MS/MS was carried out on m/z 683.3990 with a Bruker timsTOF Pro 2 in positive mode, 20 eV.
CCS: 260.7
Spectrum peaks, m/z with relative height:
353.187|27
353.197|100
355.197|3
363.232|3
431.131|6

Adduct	[2M+Na]+
Formula	C18H26N4O2
Precursor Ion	C36H52N8NaO4+
